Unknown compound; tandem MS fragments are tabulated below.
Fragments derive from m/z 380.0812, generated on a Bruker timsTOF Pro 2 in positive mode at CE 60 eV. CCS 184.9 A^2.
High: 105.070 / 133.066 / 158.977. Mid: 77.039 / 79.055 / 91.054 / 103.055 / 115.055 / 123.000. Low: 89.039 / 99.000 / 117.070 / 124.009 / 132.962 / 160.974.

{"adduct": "[M+H]+", "formula": "C19H19Cl2NO3", "smiles": "c1cccc2c1CCOC2C(=O)N(CCO)Cc1ccc(Cl)c(Cl)c1"}
